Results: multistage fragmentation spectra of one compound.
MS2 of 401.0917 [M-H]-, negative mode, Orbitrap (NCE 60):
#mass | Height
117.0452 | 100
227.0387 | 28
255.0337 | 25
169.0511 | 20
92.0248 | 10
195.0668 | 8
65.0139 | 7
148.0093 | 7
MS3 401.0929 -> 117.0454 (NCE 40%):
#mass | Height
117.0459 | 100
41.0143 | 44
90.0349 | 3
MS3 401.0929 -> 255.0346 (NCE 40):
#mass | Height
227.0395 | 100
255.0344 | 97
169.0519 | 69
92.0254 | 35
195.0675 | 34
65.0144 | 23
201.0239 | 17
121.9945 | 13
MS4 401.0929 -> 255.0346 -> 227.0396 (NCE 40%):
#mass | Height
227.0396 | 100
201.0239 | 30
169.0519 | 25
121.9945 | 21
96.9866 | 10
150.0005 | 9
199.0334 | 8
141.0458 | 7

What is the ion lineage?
C19H13N8OS- -(C7H6N4)-> C12H7N4OS- -(CO)-> C11H7N4S-
1. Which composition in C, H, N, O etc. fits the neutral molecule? C19H14N8OS
2. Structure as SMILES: O=c1cc(CSc2nnnn2-c2ccccc2)nc2nc(-c3ccccc3)[nH]n12
3. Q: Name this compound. 2-phenyl-5-{[(1-phenyl-1H-tetrazol-5-yl)sulfanyl]methyl}[1,2,4]triazolo[1,5-a]pyrimidin-7(4H)-one
